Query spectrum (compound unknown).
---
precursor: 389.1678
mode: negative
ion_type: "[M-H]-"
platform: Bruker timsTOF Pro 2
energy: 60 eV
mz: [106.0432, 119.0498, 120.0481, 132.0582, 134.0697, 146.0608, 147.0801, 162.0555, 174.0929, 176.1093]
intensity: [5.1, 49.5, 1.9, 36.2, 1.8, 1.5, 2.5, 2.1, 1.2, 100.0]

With [M-H]- as the ion type, we get M = 389.1678 + 1.0073 = 390.1751.
Considering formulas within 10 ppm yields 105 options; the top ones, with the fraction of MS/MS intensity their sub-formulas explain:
C21H24F2N2O3 -1.1 ppm, 100%
C15H25F2N6O2P +1.6 ppm, 100%
C18H31ClN2O3S +1.8 ppm, 100%
C16H30N4O3S2 -2.2 ppm, 100%
C14H21F3N8O2 +2.9 ppm, 100%
Candidates C21H24F2N2O3 and C16H30N4O3S2 share identical fragment coverage; final call C21H24F2N2O3 (-1.1 ppm, RDBE 10).
Sub-formulas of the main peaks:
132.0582 C9H8O-, loss of C12H15F2N2O2
119.0498 C8H7O-, loss of C13H16F2N2O2
Identified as CC(NC(=O)N1CCC(c2ccc(O)cc2)CC1)c1cccc(OC(F)F)c1 (molecular formula C21H24F2N2O3).
Stereo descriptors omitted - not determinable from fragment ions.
